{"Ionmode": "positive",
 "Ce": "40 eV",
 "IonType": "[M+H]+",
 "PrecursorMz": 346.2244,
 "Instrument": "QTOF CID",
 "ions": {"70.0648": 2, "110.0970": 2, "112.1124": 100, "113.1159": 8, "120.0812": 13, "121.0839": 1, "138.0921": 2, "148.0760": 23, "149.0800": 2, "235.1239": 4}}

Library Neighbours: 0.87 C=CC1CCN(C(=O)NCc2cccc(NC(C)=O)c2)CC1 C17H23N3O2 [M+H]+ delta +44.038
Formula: C18H27N5O2
Precursor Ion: C18H28N5O2+
Fragments: 148.0760 C9H10NO+, 120.0812 C8H10N+, 112.1124 C7H14N+
Groups: amide, tertiary amine, pyridine, piperazine, pyrrolidine
Smiles: C1N(CC(=O)N2CCN(c3ncccc3C(N)=O)CC2)CCC1(C)C
